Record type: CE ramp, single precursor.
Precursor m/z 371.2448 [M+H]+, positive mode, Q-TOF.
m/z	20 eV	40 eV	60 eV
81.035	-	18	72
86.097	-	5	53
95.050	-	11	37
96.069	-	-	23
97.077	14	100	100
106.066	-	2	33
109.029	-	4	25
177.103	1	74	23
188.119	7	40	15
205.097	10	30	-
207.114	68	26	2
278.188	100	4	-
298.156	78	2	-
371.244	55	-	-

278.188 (C15H24N3O2+) is most intense at low collision energy but is overtaken by 97.077 (C5H9N2+) at high collision energy.
Identify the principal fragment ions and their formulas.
298.156 C17H20N3O2+; 278.188 C15H24N3O2+; 207.114 C11H15N2O2+; 205.097 C11H13N2O2+; 188.119 C11H14N3+; 177.103 C10H13N2O+; 109.029 C6H5O2+; 106.066 C7H8N+
What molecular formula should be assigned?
C21H30N4O2
Structure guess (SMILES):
C(=O)(c1ccc(CN(CC)CC)o1)N1CCN(CCc2ccncc2)CC1
